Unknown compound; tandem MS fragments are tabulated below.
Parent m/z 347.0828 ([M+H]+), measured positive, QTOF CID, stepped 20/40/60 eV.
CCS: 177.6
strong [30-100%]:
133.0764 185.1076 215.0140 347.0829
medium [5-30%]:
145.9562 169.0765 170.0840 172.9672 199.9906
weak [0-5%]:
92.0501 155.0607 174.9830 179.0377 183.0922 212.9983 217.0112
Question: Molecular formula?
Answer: C17H16Cl2N4
Question: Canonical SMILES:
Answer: Cn1c(C2CCCN2c2ncc(Cl)cc2Cl)nc2ccccc21
